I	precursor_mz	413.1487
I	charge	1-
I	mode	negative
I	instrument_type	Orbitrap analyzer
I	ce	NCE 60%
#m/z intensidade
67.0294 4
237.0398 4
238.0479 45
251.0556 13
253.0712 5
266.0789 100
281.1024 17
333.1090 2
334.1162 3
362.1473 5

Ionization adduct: [M+Cl]-. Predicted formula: C20H22N6O2. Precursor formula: C20H22ClN6O2-. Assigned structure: CCn1nccc1C(=O)Nc1cc(-c2cc3c(OC)cccc3n2CC)[nH]n1. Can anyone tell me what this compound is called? 1-ethyl-N-[3-(1-ethyl-4-methoxy-1H-indol-2-yl)-1H-pyrazol-5-yl]-1H-pyrazole-5-carboxamide.
